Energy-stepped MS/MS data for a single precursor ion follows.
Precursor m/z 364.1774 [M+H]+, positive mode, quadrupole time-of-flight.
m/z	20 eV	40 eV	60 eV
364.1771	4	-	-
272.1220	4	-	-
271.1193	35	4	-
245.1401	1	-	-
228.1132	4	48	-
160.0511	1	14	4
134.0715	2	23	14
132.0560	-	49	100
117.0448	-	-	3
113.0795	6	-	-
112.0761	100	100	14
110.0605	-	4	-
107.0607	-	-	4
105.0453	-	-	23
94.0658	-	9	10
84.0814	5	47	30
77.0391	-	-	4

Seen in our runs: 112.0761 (C6H10NO+) tops the low-energy scan, 132.0560 (C7H6N3+) tops the high-energy scan.
Annotate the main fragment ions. 271.1193 C14H15N4O2+; 228.1132 C13H14N3O+; 160.0511 C8H6N3O+; 134.0715 C7H8N3+; 132.0560 C7H6N3+; 112.0761 C6H10NO+; 105.0453 C6H5N2+; 94.0658 C6H8N+. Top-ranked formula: C20H21N5O2. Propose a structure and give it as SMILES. O=C(Nc1ccc2[nH]ncc2c1)C1CCN(C(=O)Nc2ccccc2)CC1. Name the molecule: N4-(1H-indazol-5-yl)-N1-phenylpiperidine-1,4-dicarboxamide.
